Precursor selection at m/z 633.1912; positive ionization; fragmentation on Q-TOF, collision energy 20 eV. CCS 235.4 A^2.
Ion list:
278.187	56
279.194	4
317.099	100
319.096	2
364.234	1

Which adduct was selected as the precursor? [2M+H]+. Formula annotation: C13H20N2O3S2.
